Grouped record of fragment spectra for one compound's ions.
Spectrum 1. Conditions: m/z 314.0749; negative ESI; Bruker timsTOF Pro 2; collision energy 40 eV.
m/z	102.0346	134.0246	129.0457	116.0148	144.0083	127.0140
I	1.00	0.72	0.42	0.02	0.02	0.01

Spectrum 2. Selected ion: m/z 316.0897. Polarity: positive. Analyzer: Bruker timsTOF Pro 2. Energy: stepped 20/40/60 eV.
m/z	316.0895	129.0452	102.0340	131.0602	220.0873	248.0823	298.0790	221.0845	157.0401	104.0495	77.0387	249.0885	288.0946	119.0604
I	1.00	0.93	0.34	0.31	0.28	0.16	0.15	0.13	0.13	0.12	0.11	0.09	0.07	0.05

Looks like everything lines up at 315.0822 from 314.0749 as [M-H]-, 315.0824 from 316.0897 as [M+H]+ neutral.
Formula: C16H11F2N3O2
Fragments: from the [M-H]- precursor, 134.0246 C7H4NO2-, 129.0457 C8H5N2-, 102.0346 C7H4N-
Smiles: O=C(Nc1ccc(OC(F)F)cc1)c1cnc2ccccc2n1
Name: N-[4-(difluoromethoxy)phenyl]quinoxaline-2-carboxamide
